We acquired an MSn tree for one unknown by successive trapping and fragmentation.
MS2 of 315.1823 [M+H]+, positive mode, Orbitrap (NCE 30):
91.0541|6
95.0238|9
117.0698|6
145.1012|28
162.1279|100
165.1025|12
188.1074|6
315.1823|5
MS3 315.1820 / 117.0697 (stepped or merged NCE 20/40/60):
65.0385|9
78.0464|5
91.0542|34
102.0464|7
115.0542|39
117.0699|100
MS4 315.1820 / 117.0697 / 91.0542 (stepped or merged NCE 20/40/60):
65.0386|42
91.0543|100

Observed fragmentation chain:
C17H23N4O2+, minus C8H14N4O2 gives C9H9+, minus C2H2 gives C7H7+
Formula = C17H22N4O2
Smiles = N1(C(=O)Nc2cn(C)nc2OC)CCC(Cc2ccccc2)C1
